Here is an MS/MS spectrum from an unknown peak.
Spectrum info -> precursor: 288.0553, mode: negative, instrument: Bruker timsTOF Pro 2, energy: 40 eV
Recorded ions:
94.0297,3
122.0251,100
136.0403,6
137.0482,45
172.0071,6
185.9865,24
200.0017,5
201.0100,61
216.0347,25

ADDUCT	[M-H]-
FORMULA	C11H15NO6S
SMILES	N(CCC(=O)O)S(=O)(=O)c1ccc(OC)c(OC)c1
NAME	3-(3,4-dimethoxybenzenesulfonamido)propanoic acid
